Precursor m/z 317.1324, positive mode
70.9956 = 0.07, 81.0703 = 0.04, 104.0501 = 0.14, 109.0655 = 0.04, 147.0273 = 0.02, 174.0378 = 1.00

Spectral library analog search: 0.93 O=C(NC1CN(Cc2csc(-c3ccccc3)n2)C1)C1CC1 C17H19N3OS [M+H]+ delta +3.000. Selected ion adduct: [M+H]+. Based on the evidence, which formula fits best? C17H20N2O2S. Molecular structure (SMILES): O=C(O)C1CCCCC1NCc1csc(-c2ccccc2)n1. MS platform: Bruker timsTOF Pro 2. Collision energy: 40 eV. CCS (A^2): 175.9.
